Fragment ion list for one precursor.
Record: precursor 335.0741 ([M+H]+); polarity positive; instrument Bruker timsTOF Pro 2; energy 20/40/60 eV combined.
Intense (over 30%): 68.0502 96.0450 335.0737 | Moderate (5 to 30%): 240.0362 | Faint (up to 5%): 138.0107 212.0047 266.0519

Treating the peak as [M+H]+ leaves a neutral of 335.0741 - 1.0073 = 334.0668 Da.
Formula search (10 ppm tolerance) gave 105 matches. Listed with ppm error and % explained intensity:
C18H8F2N4O +0.6 ppm, 100%
C12H10N6O6 +1.9 ppm, 100%
C15H15ClN4OS +3.9 ppm, 100%
Both C15H15ClN4OS and C12H10N6O6 annotate the same product ions, yet the formula is C15H15ClN4OS (+3.9 ppm, RDBE 10).
The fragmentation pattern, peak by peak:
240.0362 C10H11ClN3S+, loss of C5H5NO
212.0047 C8H7ClN3S+, loss of C7H9NO
96.0450 C5H6NO+, loss of C10H10ClN3S
68.0502 C4H6N+, loss of C11H10ClN3OS
These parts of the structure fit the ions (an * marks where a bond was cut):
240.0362 *Sc1nnc(-c2cccc(Cl)c2)n1CC
212.0047 *Sc1nnc(-c2cccc(Cl)c2)n1*
96.0450 *Cc1coc(C)n1
Taken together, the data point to CCn1c(SCc2coc(C)n2)nnc1-c1cccc(Cl)c1 (C15H15ClN4OS).
